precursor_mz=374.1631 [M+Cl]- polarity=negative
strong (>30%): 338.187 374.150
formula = C20H25N3O2
fragments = 338.187 C20H24N3O2-
neutral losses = ClH (hydrogen chloride) to 338.187
smiles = CCc1ccc(NC(=O)c2ccc(=O)n(CCN3CCCC3)c2)cc1
name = N-(4-ETHYLPHENYL)-6-OXO-1-[2-(PYRROLIDIN-1-YL)ETHYL]-1,6-DIHYDROPYRIDINE-3-CARBOXAMIDE
instrument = Orbitrap ID-X
collision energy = 20% (normalized)
